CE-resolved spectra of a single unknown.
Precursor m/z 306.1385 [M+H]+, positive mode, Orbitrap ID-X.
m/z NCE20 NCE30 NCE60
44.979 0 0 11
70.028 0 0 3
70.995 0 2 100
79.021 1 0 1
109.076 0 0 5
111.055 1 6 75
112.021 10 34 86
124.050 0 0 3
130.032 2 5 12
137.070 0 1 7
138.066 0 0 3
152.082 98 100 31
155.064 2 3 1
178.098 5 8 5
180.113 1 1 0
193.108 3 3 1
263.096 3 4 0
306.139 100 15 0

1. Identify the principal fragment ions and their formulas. 152.082 C7H10N3O+, 112.021 C5H6NS+, 111.055 C5H7N2O+
2. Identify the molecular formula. C14H19N5OS
3. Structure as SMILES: C1CN(Cc2csc(C)n2)CCN1c1cc(OC)ncn1
